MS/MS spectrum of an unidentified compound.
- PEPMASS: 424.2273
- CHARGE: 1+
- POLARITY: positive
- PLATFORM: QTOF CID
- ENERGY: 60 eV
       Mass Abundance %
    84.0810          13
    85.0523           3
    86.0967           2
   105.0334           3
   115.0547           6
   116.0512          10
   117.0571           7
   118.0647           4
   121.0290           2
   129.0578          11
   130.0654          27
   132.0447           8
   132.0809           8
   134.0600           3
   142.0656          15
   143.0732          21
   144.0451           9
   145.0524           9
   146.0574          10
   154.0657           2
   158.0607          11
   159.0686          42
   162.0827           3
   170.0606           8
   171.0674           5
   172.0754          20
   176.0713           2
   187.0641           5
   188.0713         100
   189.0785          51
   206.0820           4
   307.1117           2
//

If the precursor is [M+H]+, then M = 424.2273 - 1.0073 = 423.2200 Da.
The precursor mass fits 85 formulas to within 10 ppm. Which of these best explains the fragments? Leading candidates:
C20H31FN5O2P +0.2 ppm, 100%
C21H31ClFN5O -0.2 ppm, 100%
C22H29N7S -1.2 ppm, 99%
C19H27F2N7O2 +1.4 ppm, 100%
C21H33N3O4S +2.0 ppm, 100%
Coverage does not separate C21H33N3O4S from C19H27F2N7O2; the formula is C21H33N3O4S (+2.0 ppm, RDBE 7).
With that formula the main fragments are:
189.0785 C11H11NO2+, loss of C10H23N2O2S
188.0713 C11H10NO2+, loss of C10H24N2O2S
172.0754 C11H10NO+, loss of C10H24N2O3S
159.0686 C10H9NO+, loss of C11H25N2O3S
158.0607 C10H8NO+, loss of C11H26N2O3S
143.0732 C10H9N+, loss of C11H25N2O4S
142.0656 C10H8N+, loss of C11H26N2O4S
130.0654 C9H8N+, loss of C12H26N2O4S
84.0810 C5H10N+, loss of C16H24N2O4S; tetrahydropyridinium (piperidine type)
Rough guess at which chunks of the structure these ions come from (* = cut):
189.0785 *C(=O)c1cc(*)ccc1N1CCOCC1
188.0713 *C(=O)c1cc(*)ccc1N1CCOCC1
159.0686 *c1ccc(N2CCOCC2)c(*)c1
158.0607 *c1ccc(N2CCOCC2)c(*)c1
We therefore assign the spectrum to CCC(C)(C)NC(=O)c1cc(S(=O)(=O)N2CCCCC2)ccc1N1CCOCC1, a compound of formula C21H33N3O4S.
Closely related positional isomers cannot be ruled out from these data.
